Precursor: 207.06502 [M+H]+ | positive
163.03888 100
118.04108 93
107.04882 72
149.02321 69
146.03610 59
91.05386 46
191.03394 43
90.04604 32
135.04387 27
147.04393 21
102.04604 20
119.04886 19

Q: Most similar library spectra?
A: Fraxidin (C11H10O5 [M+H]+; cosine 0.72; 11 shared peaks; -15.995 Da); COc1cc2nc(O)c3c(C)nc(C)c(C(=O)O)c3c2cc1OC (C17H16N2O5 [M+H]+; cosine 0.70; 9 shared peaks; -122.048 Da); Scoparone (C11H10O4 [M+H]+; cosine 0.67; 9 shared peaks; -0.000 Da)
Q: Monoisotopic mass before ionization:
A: 206.0579
Q: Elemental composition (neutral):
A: C11H10O4
Q: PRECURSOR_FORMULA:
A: C11H11O4+
Q: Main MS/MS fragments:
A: 163.03888 C9H7O3+; 149.02321 C8H5O3+; 118.04108 C8H6O+
Q: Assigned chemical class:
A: Phenylpropanoids and polyketides > Coumarins and derivatives
Q: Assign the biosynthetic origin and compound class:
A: Shikimates and Phenylpropanoids; Coumarins
Q: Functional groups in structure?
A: methoxy, benzene ring
Q: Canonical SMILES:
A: COc1ccc2ccc(=O)oc2c1OC
Q: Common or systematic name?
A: 7,8-Dimethoxycoumarin
Q: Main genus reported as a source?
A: Citrus
Q: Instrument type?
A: Orbitrap ID-X
Q: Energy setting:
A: 60% (normalized)
